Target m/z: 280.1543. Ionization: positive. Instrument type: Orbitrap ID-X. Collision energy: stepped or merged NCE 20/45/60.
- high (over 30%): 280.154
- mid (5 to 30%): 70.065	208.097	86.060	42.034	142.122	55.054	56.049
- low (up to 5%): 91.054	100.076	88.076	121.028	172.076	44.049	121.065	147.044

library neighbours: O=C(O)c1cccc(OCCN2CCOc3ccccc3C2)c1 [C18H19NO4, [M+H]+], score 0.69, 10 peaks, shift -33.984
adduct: [M+H]+
formula: C15H21NO4
precursor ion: C15H22NO4+
fragments: 208.097 C11H14NO3+; 86.060 C4H8NO+; 70.065 C4H8N+
smiles: CCC1COCCN1CCOc1cccc(C(=O)O)c1
